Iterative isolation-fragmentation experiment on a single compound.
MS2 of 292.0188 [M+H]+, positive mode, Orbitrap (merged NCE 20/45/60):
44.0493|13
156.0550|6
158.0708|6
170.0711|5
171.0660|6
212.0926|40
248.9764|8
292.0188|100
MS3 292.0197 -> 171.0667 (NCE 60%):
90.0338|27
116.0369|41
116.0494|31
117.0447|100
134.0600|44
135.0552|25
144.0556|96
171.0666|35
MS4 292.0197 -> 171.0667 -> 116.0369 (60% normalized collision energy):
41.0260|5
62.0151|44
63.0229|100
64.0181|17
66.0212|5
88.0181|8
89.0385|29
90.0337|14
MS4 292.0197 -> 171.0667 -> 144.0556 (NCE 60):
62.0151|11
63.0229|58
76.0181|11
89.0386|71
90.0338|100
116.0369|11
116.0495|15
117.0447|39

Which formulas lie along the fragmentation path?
C11H11BrN5+ -(C2H4BrN)-> C9H7N4+ -(CHN)-> C8H6N3+
Formula	C11H10BrN5
Smiles	Brc1c(NC2=NCCN2)ccc2nccnc12
Name	brimonidine
